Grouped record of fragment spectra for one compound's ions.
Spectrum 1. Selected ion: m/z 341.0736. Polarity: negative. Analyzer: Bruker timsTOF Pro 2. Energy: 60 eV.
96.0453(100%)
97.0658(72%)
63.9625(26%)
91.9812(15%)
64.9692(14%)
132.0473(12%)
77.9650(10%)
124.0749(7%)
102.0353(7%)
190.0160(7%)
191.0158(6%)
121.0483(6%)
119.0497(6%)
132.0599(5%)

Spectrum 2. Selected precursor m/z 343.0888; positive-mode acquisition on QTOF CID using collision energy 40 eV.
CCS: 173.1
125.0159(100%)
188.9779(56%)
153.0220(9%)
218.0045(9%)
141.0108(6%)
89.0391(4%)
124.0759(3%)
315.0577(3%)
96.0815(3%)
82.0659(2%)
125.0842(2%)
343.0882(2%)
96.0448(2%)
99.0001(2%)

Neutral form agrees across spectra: 342.0809 from 341.0736 as [M-H]-; 342.0815 from 343.0888 as [M+H]+.
Formula: C15H19ClN2O3S
Fragments: from the [M-H]- precursor, 97.0658 C6H9O-; 96.0453 C5H6NO-; 91.9812 CH2NO2S-; 64.9692 HO2S-; 63.9625 O2S-
Smiles: Cc1cccc(Cl)c1S(=O)(=O)N1CC(NC(=O)C2CCC2)C1
